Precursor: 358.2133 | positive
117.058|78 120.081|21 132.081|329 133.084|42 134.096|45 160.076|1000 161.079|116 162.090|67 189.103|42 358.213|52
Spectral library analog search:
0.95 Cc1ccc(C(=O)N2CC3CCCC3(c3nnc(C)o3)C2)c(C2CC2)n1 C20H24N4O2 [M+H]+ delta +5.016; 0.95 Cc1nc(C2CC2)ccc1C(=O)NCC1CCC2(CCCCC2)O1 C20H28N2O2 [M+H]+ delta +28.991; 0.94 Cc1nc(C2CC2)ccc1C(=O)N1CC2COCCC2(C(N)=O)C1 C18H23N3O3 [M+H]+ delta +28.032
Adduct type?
[M+H]+
Formula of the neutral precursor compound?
C20H27N3O3
Which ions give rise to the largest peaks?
162.090 C10H12NO+, 160.076 C10H10NO+, 134.096 C9H12N+, 132.081 C9H10N+, 117.058 C8H7N+
Functional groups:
amide; pyridine; piperidine
Proposed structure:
Cc1ccc(C(=O)N2CCC(C3CCC(C(N)=O)O3)CC2)c(C2CC2)n1
Which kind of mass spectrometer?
Bruker timsTOF Pro 2
CE:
40 eV
CCS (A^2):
186.8
